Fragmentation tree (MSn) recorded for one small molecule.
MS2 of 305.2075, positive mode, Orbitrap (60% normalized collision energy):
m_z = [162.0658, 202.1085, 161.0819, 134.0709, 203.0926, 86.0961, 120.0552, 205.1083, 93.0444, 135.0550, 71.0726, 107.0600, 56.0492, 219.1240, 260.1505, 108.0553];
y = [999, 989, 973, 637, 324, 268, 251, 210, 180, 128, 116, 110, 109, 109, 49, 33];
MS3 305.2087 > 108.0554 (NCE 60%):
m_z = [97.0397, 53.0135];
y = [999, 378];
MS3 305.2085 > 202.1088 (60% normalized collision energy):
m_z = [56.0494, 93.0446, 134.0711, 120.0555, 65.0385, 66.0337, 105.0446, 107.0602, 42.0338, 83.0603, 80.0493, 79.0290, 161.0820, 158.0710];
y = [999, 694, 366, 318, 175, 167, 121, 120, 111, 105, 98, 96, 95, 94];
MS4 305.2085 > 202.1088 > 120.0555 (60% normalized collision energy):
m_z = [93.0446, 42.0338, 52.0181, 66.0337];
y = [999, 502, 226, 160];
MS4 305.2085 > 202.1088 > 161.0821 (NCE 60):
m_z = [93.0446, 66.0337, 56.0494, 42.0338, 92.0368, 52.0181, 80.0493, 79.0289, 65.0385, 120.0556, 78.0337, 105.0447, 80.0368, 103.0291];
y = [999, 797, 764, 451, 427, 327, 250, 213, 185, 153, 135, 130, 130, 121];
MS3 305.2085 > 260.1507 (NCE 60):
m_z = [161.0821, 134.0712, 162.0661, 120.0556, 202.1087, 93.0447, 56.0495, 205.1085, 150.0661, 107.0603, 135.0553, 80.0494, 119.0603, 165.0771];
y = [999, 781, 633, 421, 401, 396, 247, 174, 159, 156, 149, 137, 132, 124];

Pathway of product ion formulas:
C15H25N6O+ -(C10H19N3O)-> C5H6N3+
C15H25N6O+ -(C5H13NO)-> C10H12N5+ -(C4H6N2)-> C6H6N3+
C15H25N6O+ -(C5H13NO)-> C10H12N5+ -(C2H3N)-> C8H9N4+
C15H25N6O+ -(C2H7N)-> C13H18N5O+
- Adduct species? [M+H]+
- Predicted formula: C15H24N6O
- Assigned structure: Cc1nn(C)c(-n2ccnc2C)c1C(=O)NC(C)CN(C)C
